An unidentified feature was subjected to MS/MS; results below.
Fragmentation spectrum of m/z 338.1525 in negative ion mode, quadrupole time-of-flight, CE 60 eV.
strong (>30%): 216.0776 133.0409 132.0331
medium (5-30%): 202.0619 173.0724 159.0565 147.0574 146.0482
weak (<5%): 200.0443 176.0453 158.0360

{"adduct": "[M-H]-", "formula": "C19H21N3O3", "smiles": "COc1ccc(CCC(C)NC(=O)c2ccc3[nH]c(=O)[nH]c3c2)cc1"}
